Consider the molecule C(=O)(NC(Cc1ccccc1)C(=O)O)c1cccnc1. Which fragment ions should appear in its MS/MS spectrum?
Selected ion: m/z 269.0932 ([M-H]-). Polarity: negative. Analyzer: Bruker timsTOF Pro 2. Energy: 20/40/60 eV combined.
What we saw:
78.0357 <0.28> / 91.0557 <0.08> / 103.0547 <0.02> / 121.0411 <0.35> / 133.0403 <0.15> / 134.0484 <0.12> / 147.0452 <0.06> / 225.1032 <1.00> / 269.0933 <0.38>
Collision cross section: 163.3
